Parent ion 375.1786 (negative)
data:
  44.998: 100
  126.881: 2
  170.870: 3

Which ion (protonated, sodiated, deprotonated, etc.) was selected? [M+HCOO]-. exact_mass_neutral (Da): 330.1804. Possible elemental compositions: C16H22N6O2 (-0.1 ppm), C8H24ClFN10O (-1.0 ppm), C16H30N2OS2 (+1.3 ppm), C11H22F4N6O (+3.9 ppm); 16 CHNOPSFCl formulas within 5 ppm. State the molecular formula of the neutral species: C16H22N6O2. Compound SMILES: Cc1nnc2ccc(N3CCCN(C(=O)C4CCOC4)CC3)nn12. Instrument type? Orbitrap ID-X. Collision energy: stepped or merged NCE 15/20/60.
